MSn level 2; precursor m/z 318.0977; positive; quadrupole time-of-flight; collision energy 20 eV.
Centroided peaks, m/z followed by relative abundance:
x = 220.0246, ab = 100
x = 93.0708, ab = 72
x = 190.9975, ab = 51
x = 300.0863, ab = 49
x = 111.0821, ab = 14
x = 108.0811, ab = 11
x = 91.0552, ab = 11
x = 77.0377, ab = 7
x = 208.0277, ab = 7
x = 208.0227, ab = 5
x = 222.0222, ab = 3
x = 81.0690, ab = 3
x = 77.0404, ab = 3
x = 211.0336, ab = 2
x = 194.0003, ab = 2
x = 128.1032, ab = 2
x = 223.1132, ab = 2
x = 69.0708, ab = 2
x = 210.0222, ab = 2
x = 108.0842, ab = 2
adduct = [M+H]+
formula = C14H17F2NO3S
smiles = Cc1cc(F)c(S(=O)(=O)NCC2CC3CCC2O3)cc1F
name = 2,5-difluoro-4-methyl-N-({7-oxabicyclo[2.2.1]heptan-2-yl}methyl)benzene-1-sulfonamide
